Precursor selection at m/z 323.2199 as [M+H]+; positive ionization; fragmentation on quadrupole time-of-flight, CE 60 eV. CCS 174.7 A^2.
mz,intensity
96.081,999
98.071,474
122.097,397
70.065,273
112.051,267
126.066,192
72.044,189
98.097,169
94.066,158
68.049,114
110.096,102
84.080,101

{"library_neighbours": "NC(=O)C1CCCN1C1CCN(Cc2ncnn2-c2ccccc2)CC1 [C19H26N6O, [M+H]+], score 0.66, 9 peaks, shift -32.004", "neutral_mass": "322.2117", "formula": "C15H26N6O2", "fragments": "122.097 C8H12N+, 98.071 C4H8N3+, 96.081 C6H10N+", "diagnostic_ions": "84.080 = tetrahydropyridinium (piperidine type), 70.065 = pyrrolinium (proline/pyrrolidine immonium)", "smiles": "CN(C)c1noc(CN2CCC(N3CCCC3C(N)=O)CC2)n1"}
